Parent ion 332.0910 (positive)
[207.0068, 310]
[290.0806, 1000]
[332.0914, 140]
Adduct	[M+H-NH3]+
Candidate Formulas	C15H16F4N2O3 (+1.6 ppm), C16H12N8O2 (+5.6 ppm), C18H21FN2S2 (-7.9 ppm), C15H16N4O6 (+9.4 ppm); 97 CHNOPSFCl formulas within 10 ppm
Formula	C15H16F4N2O3
Precursor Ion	C15H14F4NO3+
Smiles	NC(=O)CC1CCCCN1C(=O)c1c(F)cc(OC(F)F)cc1F
Instrument	Bruker timsTOF Pro 2
Collision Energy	20 eV
Ccs	165.8
